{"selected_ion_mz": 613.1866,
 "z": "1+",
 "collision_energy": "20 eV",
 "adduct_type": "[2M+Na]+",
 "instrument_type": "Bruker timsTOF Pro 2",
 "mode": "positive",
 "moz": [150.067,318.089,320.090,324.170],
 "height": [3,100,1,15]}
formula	C13H17N3O3S
precursor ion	C26H34N6NaO6S2+
groups	methoxy; sulfonamide; benzene ring; pyrazole
smiles	COc1ccc(S(=O)(=O)NC(C)c2cc[nH]n2)c(C)c1
